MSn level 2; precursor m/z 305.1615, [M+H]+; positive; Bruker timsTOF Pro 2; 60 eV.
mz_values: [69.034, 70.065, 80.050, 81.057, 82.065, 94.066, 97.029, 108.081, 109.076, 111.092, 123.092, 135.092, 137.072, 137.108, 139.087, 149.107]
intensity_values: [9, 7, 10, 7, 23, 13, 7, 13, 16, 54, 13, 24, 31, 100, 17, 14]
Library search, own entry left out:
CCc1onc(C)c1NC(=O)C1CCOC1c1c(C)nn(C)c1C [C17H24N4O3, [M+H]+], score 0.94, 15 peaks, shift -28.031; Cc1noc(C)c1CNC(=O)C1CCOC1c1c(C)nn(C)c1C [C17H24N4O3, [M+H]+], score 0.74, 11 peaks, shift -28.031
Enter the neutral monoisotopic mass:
304.1535
Which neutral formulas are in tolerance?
C15H20N4O3 (+2.2 ppm), C11H24F3N2O2P (+4.8 ppm), C10H21ClN8O (+5.1 ppm), C9H22F2N4O5 (-5.3 ppm); 20 CHNOPSFCl formulas within 10 ppm
Deduce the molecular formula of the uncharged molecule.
C15H20N4O3
Product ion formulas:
137.108 C8H13N2+; 137.072 C7H9N2O+; 111.092 C6H11N2+
Anyone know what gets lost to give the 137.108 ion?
C7H8N2O3
What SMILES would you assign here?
Cc1nn(C)c(C)c1C1OCCC1C(=O)Nc1cnoc1C
